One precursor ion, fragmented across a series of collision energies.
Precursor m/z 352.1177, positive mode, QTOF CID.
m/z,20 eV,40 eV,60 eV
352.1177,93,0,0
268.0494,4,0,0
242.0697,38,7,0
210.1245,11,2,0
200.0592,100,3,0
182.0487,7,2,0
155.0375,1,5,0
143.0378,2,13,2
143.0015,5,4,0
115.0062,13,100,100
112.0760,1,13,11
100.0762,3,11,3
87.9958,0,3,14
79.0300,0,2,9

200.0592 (C8H11ClN3O+) rules the low-energy spectrum, and 115.0062 (C4H4ClN2+) rules the high-energy one.
Fragmented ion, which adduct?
[M+H]+
Which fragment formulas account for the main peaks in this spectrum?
242.0697 C10H13ClN3O2+; 210.1245 C10H16N3O2+; 200.0592 C8H11ClN3O+; 115.0062 C4H4ClN2+; 112.0760 C6H10NO+; 100.0762 C5H10NO+
Which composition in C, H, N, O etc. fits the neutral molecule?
C15H18ClN5O3
What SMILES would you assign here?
CC1CN(C(=O)Cn2cc(Cl)cn2)CC(c2nc(C3CC3)no2)O1
